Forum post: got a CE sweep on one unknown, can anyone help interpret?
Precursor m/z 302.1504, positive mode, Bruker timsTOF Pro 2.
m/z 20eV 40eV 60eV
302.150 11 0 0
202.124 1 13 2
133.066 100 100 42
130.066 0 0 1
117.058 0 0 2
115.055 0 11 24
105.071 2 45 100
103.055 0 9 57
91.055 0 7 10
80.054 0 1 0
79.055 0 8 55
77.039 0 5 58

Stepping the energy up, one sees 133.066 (C9H9O+) lose its lead to 105.071 (C8H9+).
Adduct: [M+H]+
Formula: C16H19N3O3
Smiles: O(c1cn[nH]c1)C1COCC1NC(=O)c1ccccc1CC
Name: 2-ethyl-N-[(3S,4S)-4-(1H-pyrazol-4-yloxy)oxolan-3-yl]benzamide
